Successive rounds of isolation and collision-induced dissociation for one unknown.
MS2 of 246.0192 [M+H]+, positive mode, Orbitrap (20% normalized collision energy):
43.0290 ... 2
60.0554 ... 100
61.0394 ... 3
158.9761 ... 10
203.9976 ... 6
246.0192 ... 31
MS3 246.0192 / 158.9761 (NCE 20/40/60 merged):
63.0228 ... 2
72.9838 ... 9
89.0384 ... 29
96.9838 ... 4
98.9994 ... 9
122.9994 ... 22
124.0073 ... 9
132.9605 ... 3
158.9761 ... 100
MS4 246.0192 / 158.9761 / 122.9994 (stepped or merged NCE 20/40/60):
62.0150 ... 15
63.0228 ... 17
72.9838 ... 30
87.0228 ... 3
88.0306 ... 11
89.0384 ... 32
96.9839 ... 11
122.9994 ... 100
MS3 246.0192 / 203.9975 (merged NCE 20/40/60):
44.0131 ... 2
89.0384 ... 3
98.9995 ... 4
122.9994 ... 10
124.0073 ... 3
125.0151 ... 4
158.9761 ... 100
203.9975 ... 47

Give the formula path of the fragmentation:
C9H10Cl2N3O+, minus C2H5N3O gives C7H5Cl2+, minus ClH gives C7H4Cl+
Question: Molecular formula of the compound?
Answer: C9H9Cl2N3O
Question: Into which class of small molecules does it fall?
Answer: Benzene and substituted derivatives / Halobenzenes
Question: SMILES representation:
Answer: NC(N)=NC(=O)Cc1c(Cl)cccc1Cl
Question: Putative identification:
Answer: guanfacine
